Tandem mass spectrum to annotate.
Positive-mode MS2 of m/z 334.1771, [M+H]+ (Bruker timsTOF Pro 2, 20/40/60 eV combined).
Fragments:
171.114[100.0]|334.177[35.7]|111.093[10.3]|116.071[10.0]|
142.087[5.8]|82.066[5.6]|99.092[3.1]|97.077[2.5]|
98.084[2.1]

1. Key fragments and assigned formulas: 171.114 C8H15N2O2+, 116.071 C5H10NO2+, 111.093 C6H11N2+
2. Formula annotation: C17H23N3O4
3. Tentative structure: COCC(=O)N1CCN(CC(=O)N2CCOc3ccccc32)CC1
